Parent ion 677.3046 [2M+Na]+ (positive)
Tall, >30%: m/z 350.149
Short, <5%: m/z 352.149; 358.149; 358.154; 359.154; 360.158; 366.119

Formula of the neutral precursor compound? C18H21N3O3. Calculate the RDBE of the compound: 10. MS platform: Bruker timsTOF Pro 2. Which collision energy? 20 eV. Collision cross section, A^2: 271.3.
